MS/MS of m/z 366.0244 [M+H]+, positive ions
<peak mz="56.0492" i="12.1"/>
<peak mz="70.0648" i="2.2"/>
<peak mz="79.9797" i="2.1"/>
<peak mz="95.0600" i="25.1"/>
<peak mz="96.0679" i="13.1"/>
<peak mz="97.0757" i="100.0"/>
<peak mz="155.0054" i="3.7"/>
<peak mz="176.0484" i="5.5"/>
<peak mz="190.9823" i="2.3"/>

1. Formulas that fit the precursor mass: C12H5F6N5S (+0.4 ppm), C13H14Cl2FN3O2S (+0.9 ppm), C9H15ClF2N3O4PS (-1.7 ppm), C12H17ClN3O2PS2 (-4.7 ppm); 74 CHNOPSFCl formulas within 5 ppm
2. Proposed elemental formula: C13H14Cl2FN3O2S
3. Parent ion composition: C13H15Cl2FN3O2S+
4. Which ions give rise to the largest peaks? 97.0757 C5H9N2+; 96.0679 C5H8N2+; 95.0600 C5H7N2+
5. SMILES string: Cc1cnn(C)c1S(=O)(=O)NC(C)c1cc(F)c(Cl)cc1Cl
6. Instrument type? Orbitrap ID-X
7. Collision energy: NCE 60%
